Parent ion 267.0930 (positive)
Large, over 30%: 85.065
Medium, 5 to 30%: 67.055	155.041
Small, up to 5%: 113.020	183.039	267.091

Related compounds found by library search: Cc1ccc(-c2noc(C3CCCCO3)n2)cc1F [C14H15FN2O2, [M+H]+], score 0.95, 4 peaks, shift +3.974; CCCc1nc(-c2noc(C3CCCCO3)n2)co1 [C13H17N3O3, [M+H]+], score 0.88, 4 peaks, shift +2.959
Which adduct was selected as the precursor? [M+H]+
Exact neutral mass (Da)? 266.0867
What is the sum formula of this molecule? C13H12F2N2O2
Molecular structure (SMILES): Fc1ccc(-c2noc(C3CCCCO3)n2)cc1F
Chemical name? 3-(3,4-difluorophenyl)-5-(oxan-2-yl)-1,2,4-oxadiazole
Instrument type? Bruker timsTOF Pro 2
Which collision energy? 20/40/60 eV combined
Collision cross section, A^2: 156.5
